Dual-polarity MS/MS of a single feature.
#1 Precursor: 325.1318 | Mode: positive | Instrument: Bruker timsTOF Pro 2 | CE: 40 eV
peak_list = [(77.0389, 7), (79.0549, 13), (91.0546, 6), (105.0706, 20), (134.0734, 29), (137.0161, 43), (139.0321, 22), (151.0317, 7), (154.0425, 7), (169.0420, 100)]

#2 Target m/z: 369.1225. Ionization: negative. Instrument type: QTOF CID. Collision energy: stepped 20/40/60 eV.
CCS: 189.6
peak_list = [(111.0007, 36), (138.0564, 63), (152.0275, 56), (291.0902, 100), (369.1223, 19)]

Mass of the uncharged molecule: 324.1245 from 325.1318 as [M+H]+; 324.1243 from 369.1225 as [M+HCOO]-.
Best-fit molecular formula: C16H21ClN2O3. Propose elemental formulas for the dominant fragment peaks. from the [M+H]+ precursor, 169.0420 C9H10ClO+; 139.0321 C8H8Cl+; 137.0161 C8H6Cl+; 105.0706 C8H9+; 79.0549 C6H7+. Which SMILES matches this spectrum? COCC(NC(=O)NC1C=CC(CO)C1)c1ccc(Cl)cc1.
